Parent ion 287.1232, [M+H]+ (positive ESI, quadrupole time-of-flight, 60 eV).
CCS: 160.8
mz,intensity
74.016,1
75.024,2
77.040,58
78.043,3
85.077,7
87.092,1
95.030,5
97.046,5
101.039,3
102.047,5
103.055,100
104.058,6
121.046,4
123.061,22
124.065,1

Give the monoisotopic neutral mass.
286.1151
What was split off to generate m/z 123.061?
C5H12N2O2S
From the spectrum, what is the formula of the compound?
C13H19FN2O2S
How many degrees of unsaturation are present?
5
Enter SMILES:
CC(c1ccc(F)cc1)N1CCN(S(C)(=O)=O)CC1
